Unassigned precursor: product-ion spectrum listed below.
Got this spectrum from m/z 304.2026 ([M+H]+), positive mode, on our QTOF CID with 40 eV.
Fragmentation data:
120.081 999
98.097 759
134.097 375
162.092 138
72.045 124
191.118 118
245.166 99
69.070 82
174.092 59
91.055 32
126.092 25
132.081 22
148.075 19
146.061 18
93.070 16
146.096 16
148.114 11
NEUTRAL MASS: 303.1947
PRECURSOR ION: C17H26N3O2+
FRAGMENTS: 134.097 C9H12N+, 120.081 C8H10N+, 98.097 C6H12N+
FORMULA: C17H25N3O2
RDBE: 7
GROUPS: amide; aniline nitrogen; benzene ring
SMILES: C1CC(CNC(=O)CN(CCC(N)=O)c2cccc(C)c2)C1
